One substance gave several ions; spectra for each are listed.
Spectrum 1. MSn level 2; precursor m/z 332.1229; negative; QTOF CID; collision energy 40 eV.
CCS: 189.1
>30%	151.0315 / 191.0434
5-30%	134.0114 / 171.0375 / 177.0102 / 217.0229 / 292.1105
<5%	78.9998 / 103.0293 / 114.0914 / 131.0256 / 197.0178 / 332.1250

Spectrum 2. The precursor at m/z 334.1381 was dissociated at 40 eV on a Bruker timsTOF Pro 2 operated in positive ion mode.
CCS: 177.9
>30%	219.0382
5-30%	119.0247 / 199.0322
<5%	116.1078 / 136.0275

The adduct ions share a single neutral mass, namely 333.1302 from 332.1229 as [M-H]-; 333.1308 from 334.1381 as [M+H]+.
Formula: C14H18F3N3O3
Fragments: from the [M-H]- precursor, 292.1105 C14H15FN3O3-, 191.0434 C7H6F3N2O-, 177.0102 C8H2FN2O2-, 171.0375 C7H5F2N2O-, 151.0315 C7H4FN2O-
Smiles: n1ccc(NC(=O)N2CCOCC2CC)cc1OCC(F)(F)F
